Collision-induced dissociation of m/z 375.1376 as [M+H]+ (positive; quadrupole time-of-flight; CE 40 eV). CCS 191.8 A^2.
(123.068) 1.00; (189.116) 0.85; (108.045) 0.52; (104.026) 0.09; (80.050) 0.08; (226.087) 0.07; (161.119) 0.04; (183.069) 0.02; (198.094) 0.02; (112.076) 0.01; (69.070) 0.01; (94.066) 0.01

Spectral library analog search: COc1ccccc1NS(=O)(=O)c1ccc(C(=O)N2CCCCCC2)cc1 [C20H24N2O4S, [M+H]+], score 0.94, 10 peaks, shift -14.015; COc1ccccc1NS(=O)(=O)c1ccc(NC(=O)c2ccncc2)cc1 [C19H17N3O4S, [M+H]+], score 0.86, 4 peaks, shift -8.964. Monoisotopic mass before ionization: 374.1300. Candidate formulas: C19H22N2O4S (+0.8 ppm), C13H28Cl2N4O2S (-1.8 ppm), C22H21F3S (-3.4 ppm), C23H14N6 (+6.2 ppm); 114 CHNOPSFCl formulas within 10 ppm. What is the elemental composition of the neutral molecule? C19H22N2O4S. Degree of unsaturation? 10. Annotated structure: C1CCCN(C(=O)c2ccc(S(=O)(=O)Nc3ccccc3OC)cc2)C1. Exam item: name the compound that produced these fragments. N-(2-methoxyphenyl)-4-(piperidine-1-carbonyl)benzene-1-sulfonamide.
